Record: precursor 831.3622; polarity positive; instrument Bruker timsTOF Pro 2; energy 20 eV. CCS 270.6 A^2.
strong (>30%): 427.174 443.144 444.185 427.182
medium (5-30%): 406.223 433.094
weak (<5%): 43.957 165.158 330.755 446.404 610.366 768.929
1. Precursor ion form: [2M+Na]+
2. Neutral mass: 404.1848
3. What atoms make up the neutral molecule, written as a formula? C23H24N4O3
4. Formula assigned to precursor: C46H48N8NaO6+
5. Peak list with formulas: 427.174 C23H24N4NaO3+
6. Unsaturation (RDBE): 14
